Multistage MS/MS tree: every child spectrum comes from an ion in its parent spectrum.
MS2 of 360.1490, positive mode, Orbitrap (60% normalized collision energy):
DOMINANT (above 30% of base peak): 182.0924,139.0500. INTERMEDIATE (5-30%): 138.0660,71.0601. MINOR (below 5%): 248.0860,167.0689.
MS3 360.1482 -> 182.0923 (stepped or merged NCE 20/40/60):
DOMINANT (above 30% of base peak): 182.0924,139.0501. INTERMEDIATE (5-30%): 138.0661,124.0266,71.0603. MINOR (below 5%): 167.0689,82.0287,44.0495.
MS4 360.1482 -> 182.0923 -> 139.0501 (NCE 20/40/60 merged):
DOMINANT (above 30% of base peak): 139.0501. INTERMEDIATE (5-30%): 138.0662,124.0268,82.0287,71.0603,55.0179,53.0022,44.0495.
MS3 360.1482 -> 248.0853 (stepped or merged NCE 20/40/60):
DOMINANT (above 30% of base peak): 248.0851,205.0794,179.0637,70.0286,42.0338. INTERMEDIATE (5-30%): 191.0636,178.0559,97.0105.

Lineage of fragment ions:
C17H22N5O2S+ -(C9H10N2S)-> C8H12N3O2+ -(C2H5N)-> C6H7N2O2+
C17H22N5O2S+ -(C5H8N2O)-> C12H14N3OS+
Question: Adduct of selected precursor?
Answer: [M+H]+
Question: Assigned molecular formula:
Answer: C17H21N5O2S
Question: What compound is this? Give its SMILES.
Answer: COc1nn(C)cc1C(=O)NCCn1nc(C)c(-c2cccs2)c1C
